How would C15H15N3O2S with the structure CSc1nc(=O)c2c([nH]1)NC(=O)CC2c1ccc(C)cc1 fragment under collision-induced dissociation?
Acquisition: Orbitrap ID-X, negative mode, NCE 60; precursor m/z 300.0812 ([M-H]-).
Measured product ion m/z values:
strong (>30%): 184.0760 57.9752 41.9981 [CNO-]
medium (5-30%): 254.0928 [C14H12N3O2-] 227.0819 211.0868 [C13H11N2O-] 65.9980
weak (<5%): 284.0492 [C14H10N3O2S-] 242.0386 [C12H8N3OS-] 210.0664 [C12H8N3O-] 142.0656 66.0093
